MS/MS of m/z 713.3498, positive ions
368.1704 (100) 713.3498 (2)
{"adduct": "[2M+Na]+", "neutral_mass": "345.1801", "formula": "C17H23N5O3", "fragments": "368.1704 C17H23N5NaO3+", "instrument": "Bruker timsTOF Pro 2", "collision_energy": "20 eV", "ccs": "251.5"}
